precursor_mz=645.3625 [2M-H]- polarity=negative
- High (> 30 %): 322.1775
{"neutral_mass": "323.1845", "formula": "C16H25N3O4", "instrument": "Bruker timsTOF Pro 2", "collision_energy": "20 eV", "ccs": "249.7"}
